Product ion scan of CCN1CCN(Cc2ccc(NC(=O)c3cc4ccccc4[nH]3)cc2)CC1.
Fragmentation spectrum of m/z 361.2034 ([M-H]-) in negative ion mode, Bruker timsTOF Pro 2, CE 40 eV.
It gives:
115.0433 5 C8H5N-
116.0508 100 C8H6N-
205.0903 7
248.0966 45 C16H12N2O-
361.2050 16 C22H25N4O-
Collision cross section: 206.9
